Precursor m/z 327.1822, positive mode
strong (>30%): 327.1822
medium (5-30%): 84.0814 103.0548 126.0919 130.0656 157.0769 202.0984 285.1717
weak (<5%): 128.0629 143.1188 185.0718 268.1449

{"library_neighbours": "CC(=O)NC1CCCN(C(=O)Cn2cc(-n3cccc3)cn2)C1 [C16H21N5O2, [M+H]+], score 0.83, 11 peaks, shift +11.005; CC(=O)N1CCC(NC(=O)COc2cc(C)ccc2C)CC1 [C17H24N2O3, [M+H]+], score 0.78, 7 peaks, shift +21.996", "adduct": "[M+H]+", "formula": "C18H22N4O2", "fragments": "285.1717 C16H21N4O+, 202.0984 C11H12N3O+, 157.0769 C10H9N2+, 126.0919 C7H12NO+, 84.0814 C5H10N+", "smiles": "CC(=O)N1CCC(NC(=O)Cn2cc(-c3ccccc3)cn2)CC1", "instrument": "Bruker timsTOF Pro 2", "collision_energy": "20/40/60 eV combined", "ccs": "178.7"}
